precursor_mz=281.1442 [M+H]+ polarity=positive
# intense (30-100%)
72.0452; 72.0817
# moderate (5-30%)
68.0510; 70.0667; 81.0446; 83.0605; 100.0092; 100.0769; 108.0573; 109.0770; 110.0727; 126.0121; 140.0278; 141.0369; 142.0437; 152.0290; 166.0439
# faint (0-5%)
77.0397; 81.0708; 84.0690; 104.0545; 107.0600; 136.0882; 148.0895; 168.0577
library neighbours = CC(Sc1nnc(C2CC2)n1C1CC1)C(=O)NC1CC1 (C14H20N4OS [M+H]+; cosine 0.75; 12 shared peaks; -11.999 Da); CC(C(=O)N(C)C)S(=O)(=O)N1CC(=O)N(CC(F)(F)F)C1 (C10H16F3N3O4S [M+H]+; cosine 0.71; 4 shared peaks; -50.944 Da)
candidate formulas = C13H26ClO2P (+3.7 ppm), C13H20N4OS (+4.1 ppm), C9H20N4O6 (-4.9 ppm), C17H22ClF (-8.9 ppm); 19 CHNOPSFCl formulas within 10 ppm
formula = C13H20N4OS
fragments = 142.0437 C5H8N3S+, 72.0817 C4H10N+, 72.0452 C3H6NO+
groups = amide; thioether
smiles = CC(Sc1nnc(C2CC2)n1C1CC1)C(=O)N(C)C
name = 2-[(4,5-dicyclopropyl-4H-1,2,4-triazol-3-yl)sulfanyl]-N,N-dimethylpropanamide
instrument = Bruker timsTOF Pro 2
collision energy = 60 eV
